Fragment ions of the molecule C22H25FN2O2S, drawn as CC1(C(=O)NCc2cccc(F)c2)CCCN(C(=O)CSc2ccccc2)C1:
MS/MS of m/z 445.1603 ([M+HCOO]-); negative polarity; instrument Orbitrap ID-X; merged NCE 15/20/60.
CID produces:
44.9977 -- 323, 109.0112 -- 141 (C6H5S-), 149.0060 -- 80 (C8H5OS-), 180.0832 -- 212 (C10H11FNO-), 249.1408 -- 1000 (C14H18FN2O-), 399.1539 -- 790 (C22H24FN2O2S-)
